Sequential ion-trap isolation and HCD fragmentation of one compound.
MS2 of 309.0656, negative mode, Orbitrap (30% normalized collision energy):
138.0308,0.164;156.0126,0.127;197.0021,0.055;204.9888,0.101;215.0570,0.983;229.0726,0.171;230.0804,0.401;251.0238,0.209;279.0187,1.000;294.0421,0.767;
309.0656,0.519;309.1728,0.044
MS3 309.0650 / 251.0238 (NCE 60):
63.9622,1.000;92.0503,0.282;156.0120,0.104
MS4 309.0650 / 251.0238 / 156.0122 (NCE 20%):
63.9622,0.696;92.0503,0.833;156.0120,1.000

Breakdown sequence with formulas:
C12H13N4O4S-, minus C3H6O gives C9H7N4O3S-, minus C3HN3O gives C6H6NO2S-
Q: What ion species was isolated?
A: [M-H]-
Q: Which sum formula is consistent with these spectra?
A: C12H14N4O4S
Q: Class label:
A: Benzenesulfonamides
Q: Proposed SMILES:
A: COc1ncnc(NS(=O)(=O)c2ccc(N)cc2)c1OC
Q: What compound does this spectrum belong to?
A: Sulfadoxine
